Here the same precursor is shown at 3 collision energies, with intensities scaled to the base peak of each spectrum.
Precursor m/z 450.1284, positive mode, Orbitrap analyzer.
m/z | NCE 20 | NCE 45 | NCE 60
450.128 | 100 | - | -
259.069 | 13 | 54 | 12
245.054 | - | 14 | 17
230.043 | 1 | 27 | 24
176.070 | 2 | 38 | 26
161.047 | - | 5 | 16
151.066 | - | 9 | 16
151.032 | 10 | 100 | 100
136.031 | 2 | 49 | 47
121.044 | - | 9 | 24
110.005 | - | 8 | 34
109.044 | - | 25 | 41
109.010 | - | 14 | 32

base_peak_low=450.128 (C24H21FN3O3S+); base_peak_high=151.032 (C7H7N2S+)
adduct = [M+H]+
fragments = 259.069 C14H12FN2S+; 245.054 C13H10FN2S+; 230.043 C13H9FNS+; 176.070 C10H10NO2+; 161.047 C9H7NO2+; 151.032 C7H7N2S+; 121.044 C8H6F+; 110.005 C5H4NS+
formula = C24H20FN3O3S
smiles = O=C1NCCc2c(OCC(=O)N3N=C(c4cccs4)CC3c3ccc(F)cc3)cccc21
